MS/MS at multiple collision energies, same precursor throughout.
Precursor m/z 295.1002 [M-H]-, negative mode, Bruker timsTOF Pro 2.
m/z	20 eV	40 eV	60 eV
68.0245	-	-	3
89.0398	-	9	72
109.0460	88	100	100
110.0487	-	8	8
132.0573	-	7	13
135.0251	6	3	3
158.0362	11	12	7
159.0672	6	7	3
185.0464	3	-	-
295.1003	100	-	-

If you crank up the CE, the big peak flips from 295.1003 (C16H12FN4O-) to 109.0460 (C7H6F-).
1. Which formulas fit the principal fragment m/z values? 109.0460 C7H6F-; 89.0398 C7H5-
2. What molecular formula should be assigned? C16H13FN4O
3. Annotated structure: Fc1cccc(CC(=O)Nc2cccc(-n3cnnc3)c2)c1
